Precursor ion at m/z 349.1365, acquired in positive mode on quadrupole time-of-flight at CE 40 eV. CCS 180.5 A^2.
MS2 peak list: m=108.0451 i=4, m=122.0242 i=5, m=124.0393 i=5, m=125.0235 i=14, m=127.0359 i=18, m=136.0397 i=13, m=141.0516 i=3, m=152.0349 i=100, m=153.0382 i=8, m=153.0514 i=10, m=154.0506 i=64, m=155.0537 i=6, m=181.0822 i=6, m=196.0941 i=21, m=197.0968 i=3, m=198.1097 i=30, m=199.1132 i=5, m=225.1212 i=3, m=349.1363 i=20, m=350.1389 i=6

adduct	[M+H]+
neutral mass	348.1285
precursor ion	C18H19F2N2O3+
formula	C18H18F2N2O3
rdbe	10
groups	amide; methoxy; benzene ring; pyridine; piperidine; aryl fluoride
smiles	COc1cc(=O)[nH]cc1C(=O)N1CCC(c2c(F)cccc2F)CC1
